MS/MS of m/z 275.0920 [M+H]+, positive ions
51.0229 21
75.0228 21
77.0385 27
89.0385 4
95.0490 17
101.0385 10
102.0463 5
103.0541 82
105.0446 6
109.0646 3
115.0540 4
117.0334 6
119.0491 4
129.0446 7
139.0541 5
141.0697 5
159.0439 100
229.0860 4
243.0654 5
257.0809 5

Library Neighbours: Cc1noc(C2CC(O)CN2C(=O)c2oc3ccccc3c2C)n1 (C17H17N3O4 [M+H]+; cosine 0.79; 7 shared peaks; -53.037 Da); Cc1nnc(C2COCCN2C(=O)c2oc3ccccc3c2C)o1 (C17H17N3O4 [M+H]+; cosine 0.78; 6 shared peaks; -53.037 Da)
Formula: C15H14O5
Fragments: 159.0439 C10H7O2+, 103.0541 C8H7+, 77.0385 C6H5+, 75.0228 C6H3+, 51.0229 C4H3+
Class: Phenylpropanoids and polyketides > Kavalactones
Np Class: Shikimates and Phenylpropanoids / Styrylpyrones / Kavalactones and derivatives
Name: Methysticin
Smiles: COC1=CC(=O)OC(C=Cc2ccc3c(c2)OCO3)C1
Instrument: Orbitrap ID-X, MSn scans merged into one pseudo-MS2
Collision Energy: NCE 15/20/40/60 merged
